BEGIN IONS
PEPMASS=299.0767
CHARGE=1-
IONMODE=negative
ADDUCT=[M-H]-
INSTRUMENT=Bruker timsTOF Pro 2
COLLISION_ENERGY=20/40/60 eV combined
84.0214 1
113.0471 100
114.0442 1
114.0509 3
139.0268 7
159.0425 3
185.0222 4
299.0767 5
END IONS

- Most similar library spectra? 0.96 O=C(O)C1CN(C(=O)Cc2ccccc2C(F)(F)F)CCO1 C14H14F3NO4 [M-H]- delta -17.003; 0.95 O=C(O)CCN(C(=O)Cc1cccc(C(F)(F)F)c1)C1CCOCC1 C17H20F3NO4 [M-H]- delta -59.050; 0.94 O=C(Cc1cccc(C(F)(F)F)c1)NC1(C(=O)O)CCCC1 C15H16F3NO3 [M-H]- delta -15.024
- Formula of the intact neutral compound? C12H11F3N4O2
- Please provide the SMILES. O=C(Cc1ccc(C(F)(F)F)cc1)NCc1n[nH]c(=O)[nH]1
